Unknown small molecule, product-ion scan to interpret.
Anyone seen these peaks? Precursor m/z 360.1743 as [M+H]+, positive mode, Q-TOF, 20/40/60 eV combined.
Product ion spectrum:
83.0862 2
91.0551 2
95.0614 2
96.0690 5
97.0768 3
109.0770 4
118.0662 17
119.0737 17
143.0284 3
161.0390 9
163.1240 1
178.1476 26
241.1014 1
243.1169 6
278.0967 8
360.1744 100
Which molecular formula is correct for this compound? C19H25N3O2S. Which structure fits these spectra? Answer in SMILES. Cc1nn(CC2CCCC2)c(C)c1S(=O)(=O)N1CCc2ccccc21.
